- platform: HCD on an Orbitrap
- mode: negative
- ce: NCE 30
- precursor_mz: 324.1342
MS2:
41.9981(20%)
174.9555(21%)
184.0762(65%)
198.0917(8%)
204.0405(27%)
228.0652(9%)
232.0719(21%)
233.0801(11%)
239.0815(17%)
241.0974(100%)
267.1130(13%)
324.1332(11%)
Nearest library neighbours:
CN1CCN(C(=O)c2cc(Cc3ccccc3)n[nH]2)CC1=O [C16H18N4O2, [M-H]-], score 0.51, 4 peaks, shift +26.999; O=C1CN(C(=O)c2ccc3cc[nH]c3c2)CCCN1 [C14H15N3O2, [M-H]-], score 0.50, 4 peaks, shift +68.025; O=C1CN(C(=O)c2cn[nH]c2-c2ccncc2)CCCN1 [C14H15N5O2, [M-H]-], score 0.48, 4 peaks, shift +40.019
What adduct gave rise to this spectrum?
[M-H]-
What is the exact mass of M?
325.1426
Predicted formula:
C18H19N3O3
Identify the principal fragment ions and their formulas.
267.1130 C16H15N2O2-; 241.0974 C14H13N2O2-; 239.0815 C14H11N2O2-; 233.0801 C11H11N3O3-; 232.0719 C11H10N3O3-; 204.0405 C9H6N3O3-; 184.0762 C12H10NO-; 41.9981 CNO-
rdbe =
11
Is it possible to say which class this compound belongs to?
Pyridines and derivatives / Pyridinecarboxylic acids and derivatives
Functional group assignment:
amide, benzene ring, pyridine
Structure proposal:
CNC(=O)c1cc(C(=O)NC2CC2)cn(Cc2ccccc2)c1=O
